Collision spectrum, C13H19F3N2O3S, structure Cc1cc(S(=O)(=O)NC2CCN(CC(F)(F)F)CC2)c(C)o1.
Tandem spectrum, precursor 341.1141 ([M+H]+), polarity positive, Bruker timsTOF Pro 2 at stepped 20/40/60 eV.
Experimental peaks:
341.115 / 0.13 C13H20F3N2O3S+
166.084 / 1.00 C7H11F3N+
138.053 / 0.09 C5H7F3N+
112.037 / 0.05 C3H5F3N+
110.022 / 0.08 C3H3F3N+
